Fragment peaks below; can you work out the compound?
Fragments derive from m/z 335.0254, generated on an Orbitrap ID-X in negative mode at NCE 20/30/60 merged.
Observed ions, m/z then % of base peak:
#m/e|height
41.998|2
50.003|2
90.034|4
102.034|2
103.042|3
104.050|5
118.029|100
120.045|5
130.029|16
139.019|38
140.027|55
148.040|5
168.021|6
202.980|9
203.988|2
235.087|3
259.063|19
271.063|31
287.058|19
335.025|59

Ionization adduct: [M-H]-. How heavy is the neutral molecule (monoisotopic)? 336.0335. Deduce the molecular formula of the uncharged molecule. C15H13ClN2O3S. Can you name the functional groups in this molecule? aniline nitrogen, sulfonamide, benzene ring, aryl chloride. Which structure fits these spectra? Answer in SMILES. Cc1ccc(NS(=O)(=O)Cc2noc3ccccc23)c(Cl)c1.
